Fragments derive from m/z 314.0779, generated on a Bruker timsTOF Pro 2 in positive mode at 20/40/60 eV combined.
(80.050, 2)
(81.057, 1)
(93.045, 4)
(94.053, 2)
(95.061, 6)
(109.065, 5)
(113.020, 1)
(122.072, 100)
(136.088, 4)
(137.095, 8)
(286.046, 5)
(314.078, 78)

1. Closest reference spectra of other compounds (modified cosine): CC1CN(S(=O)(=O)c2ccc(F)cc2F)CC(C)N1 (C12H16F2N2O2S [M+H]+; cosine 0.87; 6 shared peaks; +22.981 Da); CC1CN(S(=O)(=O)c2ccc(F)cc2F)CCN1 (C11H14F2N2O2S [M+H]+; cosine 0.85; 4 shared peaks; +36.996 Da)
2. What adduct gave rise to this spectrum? [M+H]+
3. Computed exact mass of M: 313.0697
4. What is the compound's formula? C13H13F2N3O2S
5. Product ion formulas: 286.046 C11H10F2N3O2S+, 95.061 C5H7N2+
6. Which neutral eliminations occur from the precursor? C2H4 (ethylene) to 286.046
7. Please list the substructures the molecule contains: sulfonamide; benzene ring; aryl fluoride
8. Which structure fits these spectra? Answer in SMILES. CCN(c1ccc(C)nn1)S(=O)(=O)c1ccc(F)c(F)c1
